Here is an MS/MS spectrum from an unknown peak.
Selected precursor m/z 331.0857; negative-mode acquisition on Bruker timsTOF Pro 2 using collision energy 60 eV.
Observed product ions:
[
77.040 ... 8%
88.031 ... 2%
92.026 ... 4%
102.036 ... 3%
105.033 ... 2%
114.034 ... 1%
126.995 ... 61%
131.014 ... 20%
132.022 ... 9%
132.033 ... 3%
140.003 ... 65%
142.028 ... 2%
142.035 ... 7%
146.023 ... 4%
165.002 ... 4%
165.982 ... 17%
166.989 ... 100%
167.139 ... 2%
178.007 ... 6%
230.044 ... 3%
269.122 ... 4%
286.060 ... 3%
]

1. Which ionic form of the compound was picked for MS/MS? [M-H]-
2. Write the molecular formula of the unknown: C17H17ClN2O3
3. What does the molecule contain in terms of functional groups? amide, methoxy, benzene ring, aryl chloride
4. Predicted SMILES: COc1ccc(Cl)cc1CC(=O)NC(C(N)=O)c1ccccc1
5. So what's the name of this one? 2-[2-(5-chloro-2-methoxyphenyl)acetamido]-2-phenylacetamide
